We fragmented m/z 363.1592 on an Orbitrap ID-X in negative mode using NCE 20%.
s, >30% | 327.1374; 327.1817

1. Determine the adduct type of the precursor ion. [M+Cl]-
2. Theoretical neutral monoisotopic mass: 328.1899
3. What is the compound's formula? C18H24N4O2
4. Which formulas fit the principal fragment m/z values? 327.1817 C18H23N4O2-
5. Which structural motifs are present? amide; methoxy; benzene ring; piperidine
6. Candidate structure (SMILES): c1(C)nc(C2CCN(C(=O)CCc3cccc(OC)c3)CC2)n[nH]1
7. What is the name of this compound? 3-(3-METHOXYPHENYL)-1-[4-(5-METHYL-4H-1,2,4-TRIAZOL-3-YL)PIPERIDIN-1-YL]PROPAN-1-ONE
